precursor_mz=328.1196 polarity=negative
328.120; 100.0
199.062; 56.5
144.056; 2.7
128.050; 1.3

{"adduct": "[M-H]-", "candidate_formulas": "C19H23NS2 (-1.0 ppm), C19H15N5O (-2.4 ppm), C13H20ClF4N3 (-4.0 ppm); 21 CHNOPSFCl formulas within 5 ppm", "formula": "C19H15N5O", "fragments": "199.062 C10H7N4O-", "smiles": "O=C(NCc1ccnc(-n2ccnc2)c1)c1cncc2ccccc12", "instrument": "Orbitrap ID-X", "collision_energy": "NCE 20%"}
